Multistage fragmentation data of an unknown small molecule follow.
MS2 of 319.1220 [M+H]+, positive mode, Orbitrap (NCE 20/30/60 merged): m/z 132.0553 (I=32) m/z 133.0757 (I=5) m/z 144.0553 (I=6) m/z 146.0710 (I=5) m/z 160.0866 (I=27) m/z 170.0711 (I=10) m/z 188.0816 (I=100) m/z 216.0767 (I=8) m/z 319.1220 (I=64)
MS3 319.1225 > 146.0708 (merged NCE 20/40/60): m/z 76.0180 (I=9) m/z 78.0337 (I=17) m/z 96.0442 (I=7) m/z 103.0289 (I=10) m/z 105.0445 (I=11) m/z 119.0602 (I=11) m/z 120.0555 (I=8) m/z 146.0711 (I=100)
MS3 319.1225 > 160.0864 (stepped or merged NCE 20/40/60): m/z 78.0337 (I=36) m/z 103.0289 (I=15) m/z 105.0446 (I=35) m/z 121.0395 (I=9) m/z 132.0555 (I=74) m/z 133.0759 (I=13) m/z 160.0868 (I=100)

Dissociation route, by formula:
C15H19N4O2S+ -(C7H11NO2S)-> C8H8N3+
C15H19N4O2S+ -(C6H9NO2S)-> C9H10N3+
FORMULA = C15H18N4O2S
SMILES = N#Cc1cccnc1N1CCOC(C(=O)N2CCSCC2)C1
